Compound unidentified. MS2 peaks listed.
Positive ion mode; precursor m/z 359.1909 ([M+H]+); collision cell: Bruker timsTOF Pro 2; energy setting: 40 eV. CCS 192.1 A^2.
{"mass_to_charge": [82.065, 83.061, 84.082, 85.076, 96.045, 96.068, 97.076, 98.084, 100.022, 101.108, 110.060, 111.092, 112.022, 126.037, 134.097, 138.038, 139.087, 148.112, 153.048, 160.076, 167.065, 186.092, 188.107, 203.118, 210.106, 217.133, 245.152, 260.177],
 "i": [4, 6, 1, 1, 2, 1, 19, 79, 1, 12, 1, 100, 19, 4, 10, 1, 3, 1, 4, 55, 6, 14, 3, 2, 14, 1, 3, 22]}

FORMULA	C19H26N4OS
SMILES	Cc1cnc(CN2CCN(CC(=O)Nc3cccc(C)c3C)CC2)s1
